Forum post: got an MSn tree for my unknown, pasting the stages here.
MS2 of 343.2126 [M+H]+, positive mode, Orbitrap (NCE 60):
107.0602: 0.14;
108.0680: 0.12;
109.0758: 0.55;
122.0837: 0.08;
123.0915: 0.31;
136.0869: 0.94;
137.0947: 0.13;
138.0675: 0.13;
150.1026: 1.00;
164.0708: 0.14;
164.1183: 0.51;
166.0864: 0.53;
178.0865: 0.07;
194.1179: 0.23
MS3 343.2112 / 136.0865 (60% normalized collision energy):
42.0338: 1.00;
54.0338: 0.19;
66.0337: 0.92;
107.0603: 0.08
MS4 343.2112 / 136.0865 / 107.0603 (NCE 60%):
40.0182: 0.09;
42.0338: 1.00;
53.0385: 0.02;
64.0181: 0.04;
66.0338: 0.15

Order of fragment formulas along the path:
C19H27N4O2+, minus C12H17NO2 gives C7H10N3+, minus CH3N gives C6H7N2+
Question: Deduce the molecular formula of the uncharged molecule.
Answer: C19H26N4O2
Question: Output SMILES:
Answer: COc1cc(OC)cc(N2CCCN(c3cc(C)nc(C)n3)CC2)c1
